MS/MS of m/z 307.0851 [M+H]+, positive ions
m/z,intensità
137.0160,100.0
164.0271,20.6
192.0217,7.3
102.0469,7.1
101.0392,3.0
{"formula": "C15H15ClN2O3", "smiles": "O=C(O)C1CCCN1Cc1coc(-c2cccc(Cl)c2)n1", "instrument": "Bruker timsTOF Pro 2", "collision_energy": "40 eV", "ccs": "172.3"}
